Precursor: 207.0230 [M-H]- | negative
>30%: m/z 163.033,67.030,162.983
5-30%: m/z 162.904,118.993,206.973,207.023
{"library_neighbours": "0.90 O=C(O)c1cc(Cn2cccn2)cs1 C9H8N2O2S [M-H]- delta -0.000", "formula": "C9H8N2O2S", "fragments": "163.033 C8H7N2S-; 67.030 C3H3N2-", "groups": "carboxylic acid, thiophene, pyrazole", "smiles": "O=C(O)c1ccc(Cn2cccn2)s1", "instrument": "Orbitrap ID-X", "collision_energy": "NCE 20%"}
